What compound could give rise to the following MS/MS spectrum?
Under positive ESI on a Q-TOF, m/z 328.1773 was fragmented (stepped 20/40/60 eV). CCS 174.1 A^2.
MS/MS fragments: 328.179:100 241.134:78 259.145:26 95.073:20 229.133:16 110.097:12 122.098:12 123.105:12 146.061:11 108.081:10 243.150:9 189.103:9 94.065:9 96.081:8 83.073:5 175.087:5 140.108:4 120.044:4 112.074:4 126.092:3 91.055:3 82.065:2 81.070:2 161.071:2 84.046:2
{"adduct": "[M+H]+", "formula": "C17H21N5O2", "smiles": "N#Cc1ccccc1OCCN1CCCC(O)(Cn2ccnn2)C1"}
